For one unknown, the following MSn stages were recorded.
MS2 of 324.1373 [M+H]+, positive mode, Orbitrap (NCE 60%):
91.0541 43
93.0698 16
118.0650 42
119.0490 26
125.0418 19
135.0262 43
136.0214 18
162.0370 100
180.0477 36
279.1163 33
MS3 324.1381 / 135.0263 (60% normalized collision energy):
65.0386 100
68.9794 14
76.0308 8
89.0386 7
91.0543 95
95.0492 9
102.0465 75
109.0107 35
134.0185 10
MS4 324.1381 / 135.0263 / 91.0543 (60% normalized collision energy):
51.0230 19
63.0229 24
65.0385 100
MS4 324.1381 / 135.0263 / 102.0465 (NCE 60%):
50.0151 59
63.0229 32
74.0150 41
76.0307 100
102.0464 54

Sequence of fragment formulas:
C15H22N3O3S+, minus C7H15N3O3 gives C8H7S+, minus CS gives C7H7+
C15H22N3O3S+, minus C7H15N3O3 gives C8H7S+, minus HS gives C8H6+
Formula: C15H21N3O3S
Smiles: NC(=O)C1(O)CCN(C(=O)c2scnc2C2CCCC2)CC1
